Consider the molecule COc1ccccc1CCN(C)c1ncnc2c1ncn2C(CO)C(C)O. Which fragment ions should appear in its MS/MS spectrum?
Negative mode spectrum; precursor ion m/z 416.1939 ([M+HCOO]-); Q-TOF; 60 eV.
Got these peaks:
#ProductMz	Height
148.062	1.00
147.067	0.48
174.077	0.17
133.037	0.14
146.061	0.12
Ion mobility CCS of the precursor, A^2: 199.4
